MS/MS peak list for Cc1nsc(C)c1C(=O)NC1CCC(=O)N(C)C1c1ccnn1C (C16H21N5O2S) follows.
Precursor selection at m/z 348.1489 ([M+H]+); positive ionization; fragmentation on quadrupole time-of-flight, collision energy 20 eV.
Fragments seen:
major (> 30 %):
140.017,191.130
moderate (5–30 %):
192.119,299.097,317.107,348.149
minor (≤ 5 %):
96.069,179.082,210.125,330.139
CCS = 186.5
